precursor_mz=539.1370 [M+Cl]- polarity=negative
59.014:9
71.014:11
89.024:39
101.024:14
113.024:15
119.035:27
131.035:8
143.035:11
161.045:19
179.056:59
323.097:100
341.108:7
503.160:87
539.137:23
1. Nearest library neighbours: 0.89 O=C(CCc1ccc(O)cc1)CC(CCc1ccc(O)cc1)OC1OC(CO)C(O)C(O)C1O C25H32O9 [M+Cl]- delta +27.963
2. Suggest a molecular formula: C18H32O16
3. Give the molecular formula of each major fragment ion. 503.160 C18H31O16-; 323.097 C12H19O10-; 179.056 C6H11O6-
4. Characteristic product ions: 113.024 = hexuronic-acid or hexose ring fragment; 59.014 = acetate or sugar cross-ring ion
5. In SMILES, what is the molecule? OCC1OC(OC2C(O)C(CO)OC2(CO)OC2OC(CO)C(O)C(O)C2O)C(O)C(O)C1O
6. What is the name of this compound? Melezitose
7. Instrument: Orbitrap ID-X
8. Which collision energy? NCE 30
